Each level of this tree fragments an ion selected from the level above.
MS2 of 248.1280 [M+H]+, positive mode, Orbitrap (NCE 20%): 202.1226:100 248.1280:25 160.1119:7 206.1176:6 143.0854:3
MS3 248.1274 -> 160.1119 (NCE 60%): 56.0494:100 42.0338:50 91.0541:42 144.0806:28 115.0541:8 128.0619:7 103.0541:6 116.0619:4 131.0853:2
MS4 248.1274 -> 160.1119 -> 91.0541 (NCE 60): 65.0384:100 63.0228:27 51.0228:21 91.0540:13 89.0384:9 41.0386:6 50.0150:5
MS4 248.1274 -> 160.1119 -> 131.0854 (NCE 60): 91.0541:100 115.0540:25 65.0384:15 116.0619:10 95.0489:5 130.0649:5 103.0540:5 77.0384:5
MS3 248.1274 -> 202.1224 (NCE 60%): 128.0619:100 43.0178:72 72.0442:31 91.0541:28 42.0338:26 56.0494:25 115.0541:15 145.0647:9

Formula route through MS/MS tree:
C14H18NO3+ -(C3H4O3)-> C11H14N+ -(C4H7N)-> C7H7+
C14H18NO3+ -(C3H4O3)-> C11H14N+ -(CH3N)-> C10H11+
C14H18NO3+ -(CH2O2)-> C13H16NO+
Q: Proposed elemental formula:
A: C14H17NO3
Q: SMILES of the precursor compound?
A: CC(=O)N1CCC(C(=O)O)(c2ccccc2)CC1
